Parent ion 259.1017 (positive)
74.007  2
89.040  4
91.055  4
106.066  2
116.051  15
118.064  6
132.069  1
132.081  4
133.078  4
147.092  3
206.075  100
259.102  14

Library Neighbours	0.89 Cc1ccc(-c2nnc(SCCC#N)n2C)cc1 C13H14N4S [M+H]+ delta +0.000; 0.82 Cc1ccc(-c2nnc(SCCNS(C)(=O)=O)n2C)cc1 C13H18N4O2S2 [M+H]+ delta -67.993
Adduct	[M+H]+
Neutral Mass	258.0939
Formula	C13H14N4S
Rdbe	9
Groups	nitrile; thioether; benzene ring
Smiles	Cc1ccccc1-c1nnc(SCCC#N)n1C
Instrument	Bruker timsTOF Pro 2
Collision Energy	stepped 20/40/60 eV
Ccs	156.3
